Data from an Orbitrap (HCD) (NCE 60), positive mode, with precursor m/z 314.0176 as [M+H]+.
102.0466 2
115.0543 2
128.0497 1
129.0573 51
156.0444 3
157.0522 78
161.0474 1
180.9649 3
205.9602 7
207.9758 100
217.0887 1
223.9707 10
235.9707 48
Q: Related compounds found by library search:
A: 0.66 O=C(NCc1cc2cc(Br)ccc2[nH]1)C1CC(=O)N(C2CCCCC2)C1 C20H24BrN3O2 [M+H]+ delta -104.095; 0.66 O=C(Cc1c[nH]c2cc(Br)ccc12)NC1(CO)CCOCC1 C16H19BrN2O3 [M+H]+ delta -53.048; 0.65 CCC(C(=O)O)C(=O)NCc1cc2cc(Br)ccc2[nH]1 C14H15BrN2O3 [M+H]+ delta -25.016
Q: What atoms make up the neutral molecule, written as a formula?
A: C16H12BrNO
Q: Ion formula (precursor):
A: C16H13BrNO+
Q: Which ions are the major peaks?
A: 235.9707 C10H7BrNO+; 223.9707 C9H7BrNO+; 207.9758 C9H7BrN+; 205.9602 C9H5BrN+; 157.0522 C10H7NO+; 129.0573 C9H7N+
Q: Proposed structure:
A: O=c1[nH]c2ccc(Br)cc2cc1Cc1ccccc1
